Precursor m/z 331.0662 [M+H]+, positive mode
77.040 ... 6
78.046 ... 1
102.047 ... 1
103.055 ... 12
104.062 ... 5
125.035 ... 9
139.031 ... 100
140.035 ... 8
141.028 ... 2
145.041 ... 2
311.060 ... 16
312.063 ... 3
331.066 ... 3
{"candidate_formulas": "C9H10F4N4O5 (+0.6 ppm), C9H19ClN4O3S2 (+0.6 ppm), C14H13ClF2N2O3 (+2.0 ppm), C10H20ClN2O4PS (+5.9 ppm), C11H13F3O8 (+8.1 ppm); 96 CHNOPSFCl formulas within 10 ppm", "formula": "C14H13ClF2N2O3", "precursor_ion": "C14H14ClF2N2O3+", "neutral_losses": "FH (hydrogen fluoride) to 311.060", "smiles": "Cc1cccc(CC(=O)Nc2c(OC(F)F)noc2C)c1Cl", "instrument": "Bruker timsTOF Pro 2", "collision_energy": "stepped 20/40/60 eV", "ccs": "168.3"}
